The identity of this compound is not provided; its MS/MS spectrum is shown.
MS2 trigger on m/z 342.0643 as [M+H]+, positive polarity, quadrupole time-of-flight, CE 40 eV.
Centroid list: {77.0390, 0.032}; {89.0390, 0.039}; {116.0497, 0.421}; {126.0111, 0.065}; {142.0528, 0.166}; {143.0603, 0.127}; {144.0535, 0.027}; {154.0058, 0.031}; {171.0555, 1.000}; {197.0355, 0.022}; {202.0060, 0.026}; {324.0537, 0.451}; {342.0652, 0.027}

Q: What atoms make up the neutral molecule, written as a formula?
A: C17H12ClN3O3
Q: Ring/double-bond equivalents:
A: 13
Q: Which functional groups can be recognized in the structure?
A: carboxylic acid, amide, benzene ring, pyrazole, aryl chloride
Q: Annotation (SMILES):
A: O=C(O)c1cc(C(=O)Nc2ccccc2Cl)n(-c2ccccc2)n1
